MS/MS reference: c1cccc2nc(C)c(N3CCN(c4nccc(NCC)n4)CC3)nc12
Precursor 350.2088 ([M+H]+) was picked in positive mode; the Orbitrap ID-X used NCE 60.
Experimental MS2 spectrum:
- Major (>30%): 143.0599 [C9H7N2+],165.1131 [C8H13N4+],186.1022 [C11H12N3+]
- Moderate (5-30%): 69.0443,95.0599,137.0818 [C6H9N4+],159.0912,191.1288 [C10H15N4+]
- Minor (<5%): 94.0395 [C4H4N3+],97.0757,122.0708 [C6H8N3+],123.0912,150.0893 [C7H10N4+],163.0973 [C8H11N4+],212.1182 [C13H14N3+]
